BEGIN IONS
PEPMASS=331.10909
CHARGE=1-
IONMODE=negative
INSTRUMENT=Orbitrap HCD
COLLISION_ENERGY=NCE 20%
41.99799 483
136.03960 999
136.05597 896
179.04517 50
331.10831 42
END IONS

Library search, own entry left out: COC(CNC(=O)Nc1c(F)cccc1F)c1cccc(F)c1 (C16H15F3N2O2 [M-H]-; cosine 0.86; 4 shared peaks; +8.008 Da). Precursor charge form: [M-H]-. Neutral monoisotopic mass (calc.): 332.1172. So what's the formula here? C17H17FN2O4. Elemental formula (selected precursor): C17H16FN2O4-. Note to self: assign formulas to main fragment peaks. 179.04517 C8H7N2O3-; 136.05597 C8H7FN-; 136.03960 C7H6NO2-; 41.99799 CNO-. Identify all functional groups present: methoxy, urea, benzene ring, aryl fluoride. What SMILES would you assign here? COC(CNC(=O)Nc1ccc2c(c1)OCO2)c1cccc(F)c1.
